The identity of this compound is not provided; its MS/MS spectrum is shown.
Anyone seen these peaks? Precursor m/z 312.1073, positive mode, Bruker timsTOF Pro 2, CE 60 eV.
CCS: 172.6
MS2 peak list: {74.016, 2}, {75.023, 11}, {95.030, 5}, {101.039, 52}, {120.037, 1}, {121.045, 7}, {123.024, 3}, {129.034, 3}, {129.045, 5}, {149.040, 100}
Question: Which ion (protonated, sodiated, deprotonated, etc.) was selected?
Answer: [M+H]+
Question: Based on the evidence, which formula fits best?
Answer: C15H18FNO3S
Question: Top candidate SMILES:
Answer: CC1(C)CN(Cc2cc3cc(F)ccc3o2)CCS1(=O)=O
Question: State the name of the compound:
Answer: 4-[(5-fluoro-1-benzofuran-2-yl)methyl]-2,2-dimethyl-1lambda6-thiomorpholine-1,1-dione
